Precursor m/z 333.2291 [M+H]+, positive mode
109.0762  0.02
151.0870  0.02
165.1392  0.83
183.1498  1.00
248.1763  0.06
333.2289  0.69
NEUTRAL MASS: 332.2212
FORMULA: C18H28N4O2
FRAGMENTS: 248.1763 C14H22N3O+; 183.1498 C10H19N2O+; 165.1392 C10H17N2+
SMILES: O=C(CCc1cnn(C)c1C)N1CCCCC1CN1CCCC1=O
INSTRUMENT: Bruker timsTOF Pro 2
COLLISION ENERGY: 20 eV
CCS: 174.8
